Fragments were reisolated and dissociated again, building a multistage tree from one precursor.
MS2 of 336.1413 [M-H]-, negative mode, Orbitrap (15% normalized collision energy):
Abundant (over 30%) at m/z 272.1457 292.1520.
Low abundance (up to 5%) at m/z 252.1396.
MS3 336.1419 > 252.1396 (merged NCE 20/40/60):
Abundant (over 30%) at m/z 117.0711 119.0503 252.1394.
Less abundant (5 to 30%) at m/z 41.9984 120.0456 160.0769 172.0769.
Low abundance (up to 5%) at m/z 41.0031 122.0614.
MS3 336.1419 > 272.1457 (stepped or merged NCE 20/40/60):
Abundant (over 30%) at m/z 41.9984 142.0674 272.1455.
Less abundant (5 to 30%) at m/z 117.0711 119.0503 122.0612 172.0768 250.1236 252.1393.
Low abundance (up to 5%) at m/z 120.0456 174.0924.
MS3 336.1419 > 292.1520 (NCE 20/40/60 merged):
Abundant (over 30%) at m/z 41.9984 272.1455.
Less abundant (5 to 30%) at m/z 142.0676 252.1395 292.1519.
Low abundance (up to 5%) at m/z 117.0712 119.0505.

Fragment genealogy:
C18H20F2NO3- -(CH2F2O2)-> C17H18NO-
C18H20F2NO3- -(CHFO2)-> C17H19FNO-
C18H20F2NO3- -(CO2)-> C17H20F2NO-
{"formula": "C18H21F2NO3", "smiles": "O=C(C1CCC(F)(F)CC1)N1CCC(C(=O)O)(c2ccccc2)C1"}
